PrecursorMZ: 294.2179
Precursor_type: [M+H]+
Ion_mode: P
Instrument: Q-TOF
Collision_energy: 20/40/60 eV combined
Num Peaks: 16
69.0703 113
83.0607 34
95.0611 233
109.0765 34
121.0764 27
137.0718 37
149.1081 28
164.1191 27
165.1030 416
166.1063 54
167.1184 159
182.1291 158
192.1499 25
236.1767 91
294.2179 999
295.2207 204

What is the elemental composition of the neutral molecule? C16H27N3O2
Structure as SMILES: CC1CC(NC2CCCOC2c2cnn(C)c2)CC(C)O1
